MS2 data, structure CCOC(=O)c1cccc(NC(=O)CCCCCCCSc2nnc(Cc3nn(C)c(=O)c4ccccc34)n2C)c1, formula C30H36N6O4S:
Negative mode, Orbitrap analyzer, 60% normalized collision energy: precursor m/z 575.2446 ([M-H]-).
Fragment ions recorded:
(57.9751 100%)
(113.0046 3%)
(135.0320 4%)
(139.0080 4%)
(164.0713 7%)
(173.0716 4%)
(225.0772 5%)
(242.0386 4%)
(252.0886 3%)
(254.1037 21%)
(257.0498 4%)
(269.0367 6%)
(270.0445 13%)
(284.0601 76%)
(285.0681 27%)
(286.0758 24%)
